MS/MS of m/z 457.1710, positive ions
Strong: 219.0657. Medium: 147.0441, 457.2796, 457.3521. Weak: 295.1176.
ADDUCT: [M+H]+
NEUTRAL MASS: 456.1632
FORMULA: C21H28O11
RDBE: 8
SMILES: COc1cc2oc(=O)ccc2cc1C(OC1OC(CO)C(O)C(O)C1O)C(O)C(C)(C)O
INSTRUMENT: Orbitrap ID-X
COLLISION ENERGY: 20% (normalized)
